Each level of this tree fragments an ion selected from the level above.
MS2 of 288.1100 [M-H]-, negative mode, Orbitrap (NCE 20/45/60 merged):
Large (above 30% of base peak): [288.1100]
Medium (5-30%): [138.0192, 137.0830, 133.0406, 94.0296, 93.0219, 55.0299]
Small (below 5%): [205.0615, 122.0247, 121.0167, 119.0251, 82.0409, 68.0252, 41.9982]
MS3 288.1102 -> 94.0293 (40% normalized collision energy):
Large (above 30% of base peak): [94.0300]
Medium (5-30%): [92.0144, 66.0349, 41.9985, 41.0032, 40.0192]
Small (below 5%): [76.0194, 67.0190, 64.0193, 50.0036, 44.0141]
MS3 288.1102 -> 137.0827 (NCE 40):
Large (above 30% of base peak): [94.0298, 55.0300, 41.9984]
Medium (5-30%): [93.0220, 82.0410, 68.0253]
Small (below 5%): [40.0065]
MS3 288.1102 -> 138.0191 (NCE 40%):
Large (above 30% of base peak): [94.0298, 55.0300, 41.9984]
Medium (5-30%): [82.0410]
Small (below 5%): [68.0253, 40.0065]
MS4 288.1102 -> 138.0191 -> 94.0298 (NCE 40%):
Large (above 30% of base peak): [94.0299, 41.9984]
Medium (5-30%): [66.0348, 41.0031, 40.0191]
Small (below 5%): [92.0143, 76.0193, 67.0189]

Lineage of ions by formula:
C13H14N5O3- -(C8H10N4O2)-> C5H4NO-
C13H14N5O3- -(C7H5NO3)-> C6H9N4-
Formula	C13H15N5O3
Smiles	Cn1ncnc1C1COCCN1C(=O)c1ccc(=O)[nH]c1
